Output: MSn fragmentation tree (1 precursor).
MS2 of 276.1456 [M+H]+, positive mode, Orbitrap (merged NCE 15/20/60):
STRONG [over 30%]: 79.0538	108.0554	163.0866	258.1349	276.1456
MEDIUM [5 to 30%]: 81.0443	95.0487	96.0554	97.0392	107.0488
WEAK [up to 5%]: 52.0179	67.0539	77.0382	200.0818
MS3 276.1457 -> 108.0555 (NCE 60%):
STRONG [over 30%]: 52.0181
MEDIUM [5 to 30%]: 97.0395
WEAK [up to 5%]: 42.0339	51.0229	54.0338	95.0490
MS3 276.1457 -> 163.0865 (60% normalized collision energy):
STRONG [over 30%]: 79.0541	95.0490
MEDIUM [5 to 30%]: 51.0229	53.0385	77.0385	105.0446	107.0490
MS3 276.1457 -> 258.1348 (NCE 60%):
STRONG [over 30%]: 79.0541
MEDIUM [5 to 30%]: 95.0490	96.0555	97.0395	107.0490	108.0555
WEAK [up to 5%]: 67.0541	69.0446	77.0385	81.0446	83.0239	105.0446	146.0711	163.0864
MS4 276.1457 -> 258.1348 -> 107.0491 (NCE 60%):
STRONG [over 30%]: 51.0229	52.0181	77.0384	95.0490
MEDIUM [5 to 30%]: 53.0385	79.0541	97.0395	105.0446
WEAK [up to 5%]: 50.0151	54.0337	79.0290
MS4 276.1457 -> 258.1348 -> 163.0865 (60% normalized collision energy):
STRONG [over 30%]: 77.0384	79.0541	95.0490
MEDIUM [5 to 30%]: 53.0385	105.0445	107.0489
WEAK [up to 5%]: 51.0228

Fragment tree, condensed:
C13H18N5O2+ -(C8H12N2O2)-> C5H6N3+
C13H18N5O2+ -(C4H7N3O)-> C9H11N2O+
C13H18N5O2+ -(H2O)-> C13H16N5O+ -(C4H5N3)-> C9H11N2O+
Which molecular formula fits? C13H17N5O2. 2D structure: Cc1noc(C2CC(O)C(CNc3cnccn3)C2)n1.
